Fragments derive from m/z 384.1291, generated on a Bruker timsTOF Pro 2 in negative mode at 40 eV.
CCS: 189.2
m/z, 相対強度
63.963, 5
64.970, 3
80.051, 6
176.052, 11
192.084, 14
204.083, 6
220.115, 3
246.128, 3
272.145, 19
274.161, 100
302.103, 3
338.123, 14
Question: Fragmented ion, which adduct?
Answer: [M+HCOO]-
Question: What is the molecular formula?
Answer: C17H22FNO3S
Question: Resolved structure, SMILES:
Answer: O=C(CC1CCS(=O)(=O)C1)NC(c1ccc(F)cc1)C1CCC1
Question: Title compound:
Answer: N-[cyclobutyl(4-fluorophenyl)methyl]-2-(1,1-dioxo-1lambda6-thiolan-3-yl)acetamide
